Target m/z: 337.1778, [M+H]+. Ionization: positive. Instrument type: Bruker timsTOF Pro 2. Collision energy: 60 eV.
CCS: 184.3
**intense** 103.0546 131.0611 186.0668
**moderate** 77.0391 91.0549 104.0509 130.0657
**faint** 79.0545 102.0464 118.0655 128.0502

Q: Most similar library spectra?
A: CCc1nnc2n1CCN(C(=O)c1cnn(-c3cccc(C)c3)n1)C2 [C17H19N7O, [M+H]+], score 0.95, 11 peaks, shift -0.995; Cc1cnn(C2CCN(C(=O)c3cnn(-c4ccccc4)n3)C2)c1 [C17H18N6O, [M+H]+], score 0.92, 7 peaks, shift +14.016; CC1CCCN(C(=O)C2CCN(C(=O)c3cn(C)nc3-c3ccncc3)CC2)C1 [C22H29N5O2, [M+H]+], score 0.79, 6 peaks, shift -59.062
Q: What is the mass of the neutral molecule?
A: 336.1699
Q: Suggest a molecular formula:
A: C18H20N6O
Q: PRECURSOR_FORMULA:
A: C18H21N6O+
Q: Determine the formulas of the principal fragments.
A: 186.0668 C10H8N3O+, 131.0611 C8H7N2+, 104.0509 C7H6N+, 91.0549 C7H7+, 77.0391 C6H5+
Q: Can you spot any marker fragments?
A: 77.0391 = phenyl
Q: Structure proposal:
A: Cc1cccc(-n2ncc(C(=O)N3CCCC(n4cccn4)C3)n2)c1
